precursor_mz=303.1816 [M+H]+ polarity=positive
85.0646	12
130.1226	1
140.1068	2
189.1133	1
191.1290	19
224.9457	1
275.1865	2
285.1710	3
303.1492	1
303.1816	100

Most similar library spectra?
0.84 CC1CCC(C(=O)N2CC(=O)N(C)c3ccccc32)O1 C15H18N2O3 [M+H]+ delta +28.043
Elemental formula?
C16H22N4O2
Peak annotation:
191.1290 C10H15N4+; 85.0646 C5H9O+
Please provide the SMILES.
O=C(C1CCCCO1)N1CC2CN(c3ncccn3)CC2C1
Name:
2-[5-(oxane-2-carbonyl)-octahydropyrrolo[3,4-c]pyrrol-2-yl]pyrimidine
Which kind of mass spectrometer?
Orbitrap ID-X
Energy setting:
20% (normalized)
